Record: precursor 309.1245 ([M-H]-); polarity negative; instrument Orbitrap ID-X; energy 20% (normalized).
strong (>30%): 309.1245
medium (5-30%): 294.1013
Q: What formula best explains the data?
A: C18H18N2O3
Q: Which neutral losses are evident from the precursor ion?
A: CH3 (a methyl radical) to 294.1013
Q: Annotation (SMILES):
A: COc1ccc(-c2n[nH]c(C)c2-c2ccccc2OC)c(O)c1
